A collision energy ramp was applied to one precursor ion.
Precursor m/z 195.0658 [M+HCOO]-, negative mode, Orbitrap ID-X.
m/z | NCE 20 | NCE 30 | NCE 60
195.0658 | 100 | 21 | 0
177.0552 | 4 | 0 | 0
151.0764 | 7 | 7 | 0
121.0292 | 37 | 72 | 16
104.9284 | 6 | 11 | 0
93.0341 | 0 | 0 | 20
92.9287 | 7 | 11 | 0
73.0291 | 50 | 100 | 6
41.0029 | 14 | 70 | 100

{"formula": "C9H10O2", "class": "Benzenediols", "smiles": "C=CCc1ccc(O)c(O)c1", "name": "4-Allylpyrocatechol", "reported_from": "Piper betle, Dracaena draco, Dracaena cambodiana, Piper retrofractum"}
